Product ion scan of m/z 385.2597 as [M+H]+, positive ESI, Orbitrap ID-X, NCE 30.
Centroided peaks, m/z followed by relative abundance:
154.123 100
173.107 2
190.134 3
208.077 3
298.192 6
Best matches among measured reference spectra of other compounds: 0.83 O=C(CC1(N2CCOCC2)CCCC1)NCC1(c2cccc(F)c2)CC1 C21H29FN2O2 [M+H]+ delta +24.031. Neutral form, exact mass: 384.2525. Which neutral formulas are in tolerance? C22H32N4O2 (-0.3 ppm), C22H40OS2 (+1.0 ppm), C14H34ClFN8O (-1.0 ppm), C16H38Cl2N6 (-2.8 ppm), C19H33FN4O3 (-3.2 ppm); 19 CHNOPSFCl formulas within 5 ppm. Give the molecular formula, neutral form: C22H32N4O2. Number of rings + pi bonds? 9. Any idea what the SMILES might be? Cn1nccc1C1=CC2CCC(C1)N2C(=O)CC1(N2CCOCC2)CCCC1.
